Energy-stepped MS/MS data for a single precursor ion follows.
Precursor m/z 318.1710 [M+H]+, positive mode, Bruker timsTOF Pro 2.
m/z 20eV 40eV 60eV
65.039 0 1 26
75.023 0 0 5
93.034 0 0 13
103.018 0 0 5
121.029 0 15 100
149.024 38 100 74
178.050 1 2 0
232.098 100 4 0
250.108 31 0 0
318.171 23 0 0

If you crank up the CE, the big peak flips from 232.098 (C13H14NO3+) to 121.029 (C7H5O2+).
1. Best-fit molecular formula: C18H23NO4
2. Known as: 3-[4-(cyclopentyloxy)piperidine-1-carbonyl]benzoic acid
3. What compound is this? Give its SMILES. O=C(O)c1cccc(C(=O)N2CCC(OC3CCCC3)CC2)c1
